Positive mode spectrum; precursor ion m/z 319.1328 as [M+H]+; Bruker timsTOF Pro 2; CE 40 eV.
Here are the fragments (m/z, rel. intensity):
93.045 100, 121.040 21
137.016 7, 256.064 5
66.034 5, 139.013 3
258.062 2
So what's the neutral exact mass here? 318.1247. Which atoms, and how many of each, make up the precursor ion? C16H20ClN4O+. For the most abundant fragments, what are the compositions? 137.016 C8H6Cl+; 121.040 C6H5N2O+; 93.045 C5H5N2+. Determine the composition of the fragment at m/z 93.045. C5H5N2+. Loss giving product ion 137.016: C8H14N4O. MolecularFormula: C16H19ClN4O. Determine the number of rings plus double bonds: 9. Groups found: amide; tertiary amine; benzene ring; aryl chloride. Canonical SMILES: Cc1cnc(C(=O)NCC(c2ccccc2Cl)N(C)C)cn1. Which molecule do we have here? N-[2-(2-chlorophenyl)-2-(dimethylamino)ethyl]-5-methylpyrazine-2-carboxamide.
